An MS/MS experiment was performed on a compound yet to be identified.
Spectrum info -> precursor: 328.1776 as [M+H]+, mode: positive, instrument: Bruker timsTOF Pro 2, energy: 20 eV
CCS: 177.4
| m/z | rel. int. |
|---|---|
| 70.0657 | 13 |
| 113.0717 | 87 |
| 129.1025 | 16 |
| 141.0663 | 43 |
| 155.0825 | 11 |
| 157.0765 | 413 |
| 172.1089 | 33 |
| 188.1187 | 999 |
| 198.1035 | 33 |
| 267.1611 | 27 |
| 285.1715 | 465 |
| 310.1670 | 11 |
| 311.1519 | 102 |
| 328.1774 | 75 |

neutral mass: 327.1695
precursor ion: C17H22N5O2+
fragments: 311.1519 C17H19N4O2+, 285.1715 C16H21N4O+, 188.1187 C11H14N3+, 157.0765 C10H9N2+, 113.0717 C5H9N2O+
neutral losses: H3N (ammonia) to 311.1519; CHNO (isocyanic acid) to 285.1715
formula: C17H21N5O2
rdbe: 10
groups: amide, urea, benzene ring, pyrrolidine, pyrazole
smiles: CN(Cc1cc(-c2ccccc2)[nH]n1)C(=O)C1CCCN1C(N)=O
